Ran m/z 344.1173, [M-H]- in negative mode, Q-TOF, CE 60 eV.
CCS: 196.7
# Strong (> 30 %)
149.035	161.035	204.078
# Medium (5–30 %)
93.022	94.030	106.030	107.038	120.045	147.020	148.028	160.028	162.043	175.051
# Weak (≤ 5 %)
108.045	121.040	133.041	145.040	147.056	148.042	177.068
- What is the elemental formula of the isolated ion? C18H19ClN3O2-
- Dominant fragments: 204.078 C10H10N3O2-, 175.051 C9H7N2O2-, 161.035 C8H5N2O2-, 149.035 C7H5N2O2-, 147.020 C7H3N2O2-, 120.045 C7H6NO-, 106.030 C6H4NO-, 94.030 C5H4NO-
- Suggest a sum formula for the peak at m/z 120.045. C7H6NO-
- Suggest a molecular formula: C18H20ClN3O2
- Substructures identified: amide, tertiary amine, benzene ring, pyridine, piperazine, aryl chloride
- Structure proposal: c1c(C(=O)N2CCN(C(C)c3ccc(Cl)cc3)CC2)cc[nH]c1=O
